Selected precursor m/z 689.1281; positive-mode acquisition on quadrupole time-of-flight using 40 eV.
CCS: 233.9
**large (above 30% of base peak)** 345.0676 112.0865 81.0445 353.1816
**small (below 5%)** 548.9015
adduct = [2M+H]+
formula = C14H15Cl2FN4O
precursor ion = C28H31Cl4F2N8O2+
smiles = CC(NC(=O)N(C)Cc1cc[nH]n1)c1cc(F)c(Cl)cc1Cl
